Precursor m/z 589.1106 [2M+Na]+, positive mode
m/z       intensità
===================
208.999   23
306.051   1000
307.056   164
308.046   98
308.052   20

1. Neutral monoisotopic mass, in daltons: 283.0611
2. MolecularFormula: C13H14ClNO4
3. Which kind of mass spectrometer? Bruker timsTOF Pro 2
4. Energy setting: stepped 20/40/60 eV
5. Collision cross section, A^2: 217.0
